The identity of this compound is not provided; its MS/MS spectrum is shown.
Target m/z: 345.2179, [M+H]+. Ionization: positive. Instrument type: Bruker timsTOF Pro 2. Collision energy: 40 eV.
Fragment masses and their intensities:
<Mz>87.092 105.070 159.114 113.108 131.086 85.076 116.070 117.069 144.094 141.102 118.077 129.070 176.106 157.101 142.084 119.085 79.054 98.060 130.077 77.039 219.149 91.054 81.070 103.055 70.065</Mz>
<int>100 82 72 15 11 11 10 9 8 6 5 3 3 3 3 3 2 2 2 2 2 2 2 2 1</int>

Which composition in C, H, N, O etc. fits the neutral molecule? C20H28N2O3. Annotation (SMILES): Cc1ccccc1CC(=O)N1CCN(C(=O)C(C)OCC2CC2)CC1.
